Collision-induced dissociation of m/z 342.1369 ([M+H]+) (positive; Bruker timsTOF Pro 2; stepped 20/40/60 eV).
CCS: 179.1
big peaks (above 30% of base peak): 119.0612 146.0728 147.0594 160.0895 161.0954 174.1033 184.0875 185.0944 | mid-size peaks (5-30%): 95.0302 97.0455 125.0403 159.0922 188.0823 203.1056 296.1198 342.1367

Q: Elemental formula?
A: C17H16FN5O2
Q: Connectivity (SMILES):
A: CCc1nnnn1-c1ccccc1NC(=O)COc1ccccc1F
Q: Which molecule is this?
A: N-[2-(5-ethyl-1H-1,2,3,4-tetrazol-1-yl)phenyl]-2-(2-fluorophenoxy)acetamide
